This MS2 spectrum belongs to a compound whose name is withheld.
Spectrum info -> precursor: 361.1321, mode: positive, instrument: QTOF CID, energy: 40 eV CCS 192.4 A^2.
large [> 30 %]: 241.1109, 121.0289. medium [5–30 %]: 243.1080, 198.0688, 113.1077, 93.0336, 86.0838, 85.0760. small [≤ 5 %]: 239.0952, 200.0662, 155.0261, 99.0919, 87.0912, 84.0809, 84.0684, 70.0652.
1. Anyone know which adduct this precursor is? [M+H]+
2. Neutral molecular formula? C19H21ClN2O3
3. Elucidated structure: C(COc1ccc(Cl)cc1)N1CCN(C(=O)c2ccccc2O)CC1
